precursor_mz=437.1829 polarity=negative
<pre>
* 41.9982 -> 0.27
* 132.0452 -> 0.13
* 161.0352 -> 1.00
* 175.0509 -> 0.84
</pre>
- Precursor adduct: [M-H]-
- Formulas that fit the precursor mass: C23H26N4O5 (-0.3 ppm), C13H24F2N10O5 (+0.6 ppm), C18H27ClN8O3 (+1.6 ppm); 84 CHNOPSFCl formulas within 5 ppm
- Molecular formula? C23H26N4O5
- Canonical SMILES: O=C(CCn1c(=O)c2ccccc2n(CC(=O)NC2CCCC2)c1=O)NCc1ccco1
- Instrument: Orbitrap ID-X
- Energy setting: 60% (normalized)
